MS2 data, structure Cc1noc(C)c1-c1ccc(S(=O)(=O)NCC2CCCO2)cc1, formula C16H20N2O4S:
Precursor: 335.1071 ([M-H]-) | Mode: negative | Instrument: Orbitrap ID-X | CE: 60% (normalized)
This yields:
above 30% of base peak:
171.0680; 118.0655; 64.9696 [HO2S-]
5-30%:
195.0113 [C9H7O3S-]; 174.0549; 173.0472; 172.0759 [C11H10NO-]; 157.0522 [C10H7NO-]; 146.0238; 145.0523; 130.0654 [C9H8N-]; 63.9618 [O2S-]
